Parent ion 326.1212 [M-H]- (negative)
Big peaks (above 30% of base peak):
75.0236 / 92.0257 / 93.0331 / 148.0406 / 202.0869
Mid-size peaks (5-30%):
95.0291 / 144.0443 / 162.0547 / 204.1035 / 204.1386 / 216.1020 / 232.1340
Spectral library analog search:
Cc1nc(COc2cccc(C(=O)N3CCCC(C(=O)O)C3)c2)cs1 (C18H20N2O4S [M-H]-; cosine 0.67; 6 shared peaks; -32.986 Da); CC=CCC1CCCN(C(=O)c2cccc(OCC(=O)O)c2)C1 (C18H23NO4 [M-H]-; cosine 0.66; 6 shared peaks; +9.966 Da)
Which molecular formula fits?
C16H19F2NO4
Ion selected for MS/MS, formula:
C16H18F2NO4-
Inferred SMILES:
O=C(O)CCC1CCCCN1C(=O)c1cccc(OC(F)F)c1
Proper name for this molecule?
3-{1-[3-(difluoromethoxy)benzoyl]piperidin-2-yl}propanoic acid
MS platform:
Bruker timsTOF Pro 2
Energy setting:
60 eV
Collision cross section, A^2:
170.2
